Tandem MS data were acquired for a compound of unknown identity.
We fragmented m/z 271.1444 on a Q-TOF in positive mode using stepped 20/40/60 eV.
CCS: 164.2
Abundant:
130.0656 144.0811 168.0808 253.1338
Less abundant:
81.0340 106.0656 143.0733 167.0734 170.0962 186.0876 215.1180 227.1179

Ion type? [M+H]+. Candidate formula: C16H18N2O2. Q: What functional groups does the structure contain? amide; aniline nitrogen; benzene ring; furan. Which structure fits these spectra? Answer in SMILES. C=CCNC(=O)CN(Cc1ccco1)c1ccccc1.
